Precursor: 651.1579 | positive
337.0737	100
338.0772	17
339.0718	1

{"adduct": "[2M+Na]+", "formula": "C15H14N4O2S", "precursor_ion": "C30H28N8NaO4S2+", "instrument": "Bruker timsTOF Pro 2", "collision_energy": "40 eV", "ccs": "245.1"}
